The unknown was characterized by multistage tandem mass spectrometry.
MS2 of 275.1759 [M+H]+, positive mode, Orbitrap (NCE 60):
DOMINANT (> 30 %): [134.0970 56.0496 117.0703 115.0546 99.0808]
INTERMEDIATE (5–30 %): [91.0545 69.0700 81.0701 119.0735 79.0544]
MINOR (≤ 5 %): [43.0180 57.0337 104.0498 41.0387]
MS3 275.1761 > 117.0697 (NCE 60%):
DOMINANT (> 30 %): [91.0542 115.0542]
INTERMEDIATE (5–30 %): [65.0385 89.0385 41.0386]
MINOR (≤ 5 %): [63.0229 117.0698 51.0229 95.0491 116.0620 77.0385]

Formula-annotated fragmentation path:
C16H23N2O2+ -(C7H14N2O2)-> C9H9+
{"formula": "C16H22N2O2", "smiles": "O=C(NCC1CCOCC1)NC1(c2ccccc2)CC1"}
